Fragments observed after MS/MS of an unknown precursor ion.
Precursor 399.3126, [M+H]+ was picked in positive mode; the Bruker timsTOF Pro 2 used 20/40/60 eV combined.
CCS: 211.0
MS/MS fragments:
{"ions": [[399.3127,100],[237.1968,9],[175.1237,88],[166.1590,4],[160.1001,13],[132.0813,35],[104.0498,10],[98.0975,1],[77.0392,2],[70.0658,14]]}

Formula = C24H38N4O
Smiles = O=C(CCN1CCN(c2ccccc2)CC1)NC1CCN(CC2CCCC2)CC1
